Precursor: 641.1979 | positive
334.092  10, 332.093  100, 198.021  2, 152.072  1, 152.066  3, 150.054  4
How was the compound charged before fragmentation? [2M+Na]+
Formula: C15H19NO4S
Composition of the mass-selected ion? C30H38N2NaO8S2+
MS2 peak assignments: 332.093 C15H19NNaO4S+
Predicted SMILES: O=C(O)C1CCCN(S(=O)(=O)C2Cc3ccccc3C2)C1
Which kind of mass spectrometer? Bruker timsTOF Pro 2
Which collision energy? 60 eV
CCS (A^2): 237.8
